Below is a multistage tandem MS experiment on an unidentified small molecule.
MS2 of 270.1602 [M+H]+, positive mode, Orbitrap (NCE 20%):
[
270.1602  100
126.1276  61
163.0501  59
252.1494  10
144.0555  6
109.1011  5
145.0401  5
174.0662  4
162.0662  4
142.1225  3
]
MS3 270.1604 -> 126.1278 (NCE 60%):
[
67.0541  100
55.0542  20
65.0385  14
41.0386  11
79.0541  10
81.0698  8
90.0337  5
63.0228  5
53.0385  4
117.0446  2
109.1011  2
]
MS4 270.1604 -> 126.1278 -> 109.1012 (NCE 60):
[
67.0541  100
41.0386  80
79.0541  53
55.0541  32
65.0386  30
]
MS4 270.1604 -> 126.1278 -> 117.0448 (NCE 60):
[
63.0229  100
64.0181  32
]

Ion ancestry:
C16H20N3O+ -(C8H4N2O)-> C8H16N+ -(H3N)-> C8H13+
{"formula": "C16H19N3O", "smiles": "C1CCC1C1CCCN1C(=O)c1c[nH]c2cccnc12"}
